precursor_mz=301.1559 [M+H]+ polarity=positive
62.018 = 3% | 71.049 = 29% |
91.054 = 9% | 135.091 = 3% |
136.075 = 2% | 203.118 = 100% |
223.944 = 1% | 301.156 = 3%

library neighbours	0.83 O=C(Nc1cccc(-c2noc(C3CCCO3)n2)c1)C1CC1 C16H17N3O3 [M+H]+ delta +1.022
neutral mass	300.1474
formula	C17H20N2O3
groups	amide; benzene ring
smiles	O=C(Nc1ccc2c(c1)N(C(=O)C1CCCO1)CC2)C1CC1
instrument	Orbitrap ID-X
collision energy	NCE 30
